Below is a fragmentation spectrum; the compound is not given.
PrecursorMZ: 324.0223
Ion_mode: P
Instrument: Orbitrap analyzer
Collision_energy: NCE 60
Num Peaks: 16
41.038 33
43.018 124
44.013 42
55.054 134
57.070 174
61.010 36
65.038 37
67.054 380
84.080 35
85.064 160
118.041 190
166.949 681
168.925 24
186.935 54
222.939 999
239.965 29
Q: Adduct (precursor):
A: [M+H]+
Q: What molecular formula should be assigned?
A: C14H14BrNO3
Q: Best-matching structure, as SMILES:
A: C1COC(CNC(=O)c2cc3cc(Br)ccc3o2)C1
